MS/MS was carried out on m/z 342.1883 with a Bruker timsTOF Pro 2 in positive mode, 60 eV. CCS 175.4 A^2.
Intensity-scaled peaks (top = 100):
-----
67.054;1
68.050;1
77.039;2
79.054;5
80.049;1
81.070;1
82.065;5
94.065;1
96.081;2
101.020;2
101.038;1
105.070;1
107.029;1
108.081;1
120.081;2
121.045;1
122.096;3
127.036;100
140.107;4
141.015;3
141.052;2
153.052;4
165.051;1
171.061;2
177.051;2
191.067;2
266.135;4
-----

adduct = [M+H]+
formula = C18H25F2NO3
fragments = 127.036 C7H5F2+; 82.065 C5H8N+; 79.054 C6H7+
smiles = COCC(O)CN1C2CCC1CC(O)(Cc1ccc(F)cc1F)C2
